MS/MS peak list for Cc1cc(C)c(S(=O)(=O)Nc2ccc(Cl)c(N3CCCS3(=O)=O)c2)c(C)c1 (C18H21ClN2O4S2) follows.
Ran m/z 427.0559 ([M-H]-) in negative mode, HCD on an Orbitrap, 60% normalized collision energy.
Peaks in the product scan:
│ mass/charge │ height │ label │
│ 63.962 │ 30 │ O2S- │
│ 135.082 │ 50 │  │
│ 152.015 │ 860 │  │
│ 153.023 │ 31 │  │
│ 165.038 │ 54 │ C9H9OS- │
│ 183.049 │ 25 │ C9H11O2S- │
│ 215.977 │ 112 │  │
│ 271.101 │ 65 │  │
│ 335.064 │ 999 │ C16H16ClN2O2S- │
